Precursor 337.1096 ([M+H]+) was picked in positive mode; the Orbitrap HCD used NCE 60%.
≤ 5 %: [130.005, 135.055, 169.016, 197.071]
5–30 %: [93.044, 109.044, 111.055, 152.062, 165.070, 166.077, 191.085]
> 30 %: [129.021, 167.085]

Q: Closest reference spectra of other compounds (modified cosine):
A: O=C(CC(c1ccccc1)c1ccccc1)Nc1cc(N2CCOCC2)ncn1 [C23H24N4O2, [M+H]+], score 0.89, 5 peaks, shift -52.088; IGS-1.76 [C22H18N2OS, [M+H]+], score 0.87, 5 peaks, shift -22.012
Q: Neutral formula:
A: C20H17ClN2O
Q: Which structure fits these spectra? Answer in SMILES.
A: Clc1ncccc1NC(=O)CC(c1ccccc1)c1ccccc1
